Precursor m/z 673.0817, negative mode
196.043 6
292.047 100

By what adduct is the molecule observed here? [2M-H]-
State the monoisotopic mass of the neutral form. 337.0442
What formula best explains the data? C15H15NO4S2
Molecular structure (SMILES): OC(=O)Cc1ccc(S(=O)(=O)N2c3ccccc3CC2C)s1
Which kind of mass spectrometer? Bruker timsTOF Pro 2
Energy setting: 20 eV
CCS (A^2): 237.1
